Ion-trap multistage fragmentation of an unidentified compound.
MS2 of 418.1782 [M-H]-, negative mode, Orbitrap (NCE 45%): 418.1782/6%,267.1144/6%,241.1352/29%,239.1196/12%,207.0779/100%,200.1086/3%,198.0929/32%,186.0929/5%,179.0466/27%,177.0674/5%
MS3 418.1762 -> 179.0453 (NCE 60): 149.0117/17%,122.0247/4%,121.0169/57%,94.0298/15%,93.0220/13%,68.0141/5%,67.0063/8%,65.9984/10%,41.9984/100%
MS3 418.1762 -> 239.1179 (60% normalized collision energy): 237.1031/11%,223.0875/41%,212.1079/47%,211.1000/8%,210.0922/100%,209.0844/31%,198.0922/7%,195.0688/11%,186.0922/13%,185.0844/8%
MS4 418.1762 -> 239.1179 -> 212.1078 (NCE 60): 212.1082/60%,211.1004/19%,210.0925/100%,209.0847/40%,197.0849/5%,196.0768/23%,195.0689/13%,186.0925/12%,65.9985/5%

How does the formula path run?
C24H24N3O4- -(C16H17NO)-> C8H7N2O3-
C24H24N3O4- -(C9H9NO3)-> C15H15N2O- -(CHN)-> C14H14NO-
formula	C24H25N3O4
smiles	Cc1cc(C)c2[nH]c3c(c(=O)c2c1)CN(CC(=O)Nc1ccc2c(c1)OCCO2)CC3
